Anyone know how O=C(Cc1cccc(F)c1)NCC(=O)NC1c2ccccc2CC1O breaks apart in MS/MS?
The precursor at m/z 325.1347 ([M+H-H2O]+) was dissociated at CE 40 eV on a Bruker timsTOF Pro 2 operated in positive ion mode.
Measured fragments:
{"mz": [115.0547, 133.0654, 132.0814, 109.0453, 105.0705, 91.0549, 189.1030, 79.0551, 117.0578, 103.0547, 77.0396, 144.0816], "intensity": [100, 88, 52, 36, 26, 7, 5, 5, 4, 4, 3, 3], "annotation": ["C9H7+", "C9H9O+", "", "C7H6F+", "", "", "", "", "C8H7N+", "C8H7+", "", ""]}
Collision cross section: 174.3
